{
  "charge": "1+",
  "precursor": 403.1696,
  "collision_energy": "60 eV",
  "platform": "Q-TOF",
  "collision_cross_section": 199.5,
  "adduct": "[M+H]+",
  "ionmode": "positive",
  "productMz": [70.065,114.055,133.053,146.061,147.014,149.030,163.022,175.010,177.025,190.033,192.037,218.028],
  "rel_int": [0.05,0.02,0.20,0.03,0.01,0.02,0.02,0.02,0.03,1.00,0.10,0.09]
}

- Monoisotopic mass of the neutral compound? 402.1613
- Write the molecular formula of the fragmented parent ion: C21H27N2O4S+
- Peak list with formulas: 218.028 C11H8NO2S+, 192.037 C9H8N2OS+, 190.033 C10H8NOS+, 133.053 C8H7NO+, 70.065 C4H8N+
- Signature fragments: 70.065 = pyrrolinium (proline/pyrrolidine immonium)
- Suggest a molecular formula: C21H26N2O4S
- How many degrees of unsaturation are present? 10
- Functional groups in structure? amide; alcohol; methoxy; benzene ring; pyrrolidine; thiazole
- Resolved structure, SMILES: COc1ccc(-c2ncc(C(=O)N3CCCC3C3COCCC3(C)O)s2)cc1
- Give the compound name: 3-{1-[2-(4-methoxyphenyl)-1,3-thiazole-5-carbonyl]pyrrolidin-2-yl}-4-methyloxan-4-ol
